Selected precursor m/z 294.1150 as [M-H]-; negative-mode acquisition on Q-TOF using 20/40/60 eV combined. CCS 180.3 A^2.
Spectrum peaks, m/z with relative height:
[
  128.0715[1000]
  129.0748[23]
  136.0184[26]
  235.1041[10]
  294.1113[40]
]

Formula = C15H18FNO4
Smiles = COc1ccc(CC(=O)N2CCCCC2C(=O)O)cc1F
